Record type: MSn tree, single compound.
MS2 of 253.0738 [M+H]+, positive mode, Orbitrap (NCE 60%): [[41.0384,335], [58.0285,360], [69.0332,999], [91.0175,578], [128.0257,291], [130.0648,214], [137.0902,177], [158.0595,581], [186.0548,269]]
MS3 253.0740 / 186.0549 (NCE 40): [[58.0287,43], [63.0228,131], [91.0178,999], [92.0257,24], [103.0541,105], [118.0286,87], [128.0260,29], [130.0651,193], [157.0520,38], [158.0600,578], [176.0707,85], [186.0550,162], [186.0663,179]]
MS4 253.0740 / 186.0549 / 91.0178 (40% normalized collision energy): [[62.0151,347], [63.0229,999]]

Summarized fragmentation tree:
C12H14ClN2O2+, minus CH6ClN gives C11H8NO2+
State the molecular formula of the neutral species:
C12H13ClN2O2
Translate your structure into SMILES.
CNC(=O)c1ccc(Cl)c(NC(=O)C2CC2)c1
